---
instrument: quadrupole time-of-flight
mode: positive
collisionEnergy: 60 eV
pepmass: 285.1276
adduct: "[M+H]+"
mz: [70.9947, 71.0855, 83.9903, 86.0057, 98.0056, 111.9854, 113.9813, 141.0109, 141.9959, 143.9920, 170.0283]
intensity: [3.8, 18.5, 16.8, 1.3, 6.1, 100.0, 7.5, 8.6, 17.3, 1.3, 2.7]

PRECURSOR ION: C13H21N2O3S+
FORMULA: C13H20N2O3S
GROUPS: ester, amide, thiazole
SMILES: CCOC(=O)c1csc(CNC(=O)C(C)(C)CC)n1
